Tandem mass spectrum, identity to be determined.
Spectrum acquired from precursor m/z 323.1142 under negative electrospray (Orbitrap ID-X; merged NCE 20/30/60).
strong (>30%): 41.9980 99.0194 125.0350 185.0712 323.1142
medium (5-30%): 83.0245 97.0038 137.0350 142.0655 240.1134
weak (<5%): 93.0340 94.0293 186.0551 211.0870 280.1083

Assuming [M-H]-, subtracting the adduct gives 323.1142 + 1.0073 = 324.1215 Da for the neutral.
27 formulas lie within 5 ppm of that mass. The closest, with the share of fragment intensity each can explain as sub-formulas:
C9H20N6O5S -0.3 ppm, 100%
C11H17N8O2P +0.8 ppm, 100%
C17H16N4O3 -2.4 ppm, 100%
C9H18ClFN8O2 -3.2 ppm, 100%
Rather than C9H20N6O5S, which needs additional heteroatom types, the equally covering C17H16N4O3 is selected (-2.4 ppm, RDBE 12).
Given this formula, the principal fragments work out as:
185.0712 C11H9N2O-, loss of C6H6N2O2
142.0655 C10H8N-, loss of C7H7N3O3
137.0350 C6H5N2O2-, loss of C11H10N2O
125.0350 C5H5N2O2-, loss of C12H10N2O
99.0194 C3H3N2O2-, loss of C14H12N2O
83.0245 C3H3N2O-, loss of C14H12N2O2
41.9980 CNO-, loss of C16H15N3O2; cyanate
Substructures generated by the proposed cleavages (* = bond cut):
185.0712 *N(*)C(=O)c1ccc(-n2cccc2)cc1
142.0655 *c1ccc(-n2cccc2)cc1
137.0350 *CC(C*)N1C(=O)CNC1=O
99.0194 *N1C(=O)CNC1=O
Best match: C1NC(=O)N(C2CN(C(=O)c3ccc(-n4cccc4)cc3)C2)C1=O [C17H16N4O3]
